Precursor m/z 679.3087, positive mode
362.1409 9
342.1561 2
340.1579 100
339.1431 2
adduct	[2M+H]+
formula	C17H25NO4S
instrument	Bruker timsTOF Pro 2
collision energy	20 eV
ccs	245.9
